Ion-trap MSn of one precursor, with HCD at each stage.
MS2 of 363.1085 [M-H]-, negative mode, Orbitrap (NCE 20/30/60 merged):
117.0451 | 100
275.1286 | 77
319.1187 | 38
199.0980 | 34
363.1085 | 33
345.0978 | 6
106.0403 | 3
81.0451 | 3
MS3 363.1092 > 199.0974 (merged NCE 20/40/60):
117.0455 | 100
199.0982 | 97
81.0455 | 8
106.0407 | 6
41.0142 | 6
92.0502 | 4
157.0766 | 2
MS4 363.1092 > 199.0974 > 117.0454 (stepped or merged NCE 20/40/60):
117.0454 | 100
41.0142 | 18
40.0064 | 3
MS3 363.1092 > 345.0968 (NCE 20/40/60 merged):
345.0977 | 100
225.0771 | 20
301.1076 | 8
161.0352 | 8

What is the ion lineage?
C19H15N4O4- -(H2O)-> C19H13N4O3-
FORMULA: C19H16N4O4
SMILES: Cc1cc(Nc2ccccc2C(=O)O)nc(Nc2cccc(C(=O)O)c2)n1
